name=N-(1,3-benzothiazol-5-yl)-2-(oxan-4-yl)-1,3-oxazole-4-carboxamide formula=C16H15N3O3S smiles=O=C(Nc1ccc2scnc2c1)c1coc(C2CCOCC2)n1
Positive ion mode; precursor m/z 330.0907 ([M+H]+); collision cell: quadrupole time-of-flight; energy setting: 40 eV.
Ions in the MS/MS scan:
312.081:12[C16H14N3O2S+] 180.066:100[C9H10NO3+] 177.013:92[C8H5N2OS+] 162.056:18[C9H8NO2+] 152.071:41[C8H10NO2+] 150.056:48[C8H8NO2+] 134.061:22[C8H8NO+] 124.076:20[C7H10NO+] 122.061:26[C7H8NO+] 106.066:19[C7H8N+] 96.082:17[C6H10N+] 94.066:30[C6H8N+]
